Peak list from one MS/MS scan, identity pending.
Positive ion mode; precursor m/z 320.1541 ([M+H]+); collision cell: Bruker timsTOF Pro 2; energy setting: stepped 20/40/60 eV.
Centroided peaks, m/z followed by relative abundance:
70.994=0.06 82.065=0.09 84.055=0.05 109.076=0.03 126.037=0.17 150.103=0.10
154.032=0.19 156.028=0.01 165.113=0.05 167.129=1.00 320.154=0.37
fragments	167.129 C8H15N4+, 154.032 C7H8NOS+, 150.103 C8H12N3+, 126.037 C6H8NS+, 82.065 C5H8N+
formula	C15H21N5OS
rdbe	8
smiles	C1CN(C(=O)Cc2csc(CC)n2)CCC1c1nncn1C
